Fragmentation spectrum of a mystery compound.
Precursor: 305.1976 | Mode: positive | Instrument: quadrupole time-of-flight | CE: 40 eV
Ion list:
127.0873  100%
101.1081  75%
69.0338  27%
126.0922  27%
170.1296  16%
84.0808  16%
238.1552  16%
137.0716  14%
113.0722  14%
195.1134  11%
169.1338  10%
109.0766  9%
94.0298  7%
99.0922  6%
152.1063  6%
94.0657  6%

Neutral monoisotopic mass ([M+H]+): 305.1976 - 1.0073 = 304.1903 Da
12 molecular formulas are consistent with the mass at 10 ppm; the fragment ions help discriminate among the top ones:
C16H24N4O2 +1.3 ppm, 100%
C13H25FN4O3 -2.5 ppm, 87%
C14H29N2O3P -4.1 ppm, 91%
C9H21FN10O +6.4 ppm, 100%
C13H28N4O2S -9.8 ppm, 87%
Equal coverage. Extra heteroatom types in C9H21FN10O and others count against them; C16H24N4O2 stands (+1.3 ppm, RDBE 7).
Working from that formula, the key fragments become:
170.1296 C8H16N3O+, loss of C8H9NO
127.0873 C6H11N2O+, loss of C10H14N2O
126.0922 C7H12NO+, loss of C9H13N3O
101.1081 C5H13N2+, loss of C11H12N2O2
69.0338 C4H5O+, loss of C12H20N4O
Structural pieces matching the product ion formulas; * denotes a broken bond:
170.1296 *CCNC(=O)N1CCCN(*)CC1
101.1081 *N1CCCN(*)CC1
69.0338 *C(=O)C1CC1
Output: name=4-cyclopropanecarbonyl-N-[2-(1H-pyrrol-1-yl)ethyl]-1,4-diazepane-1-carboxamide; formula=C16H24N4O2; smiles=O=C(NCCn1cccc1)N1CCCN(C(=O)C2CC2)CC1
Positional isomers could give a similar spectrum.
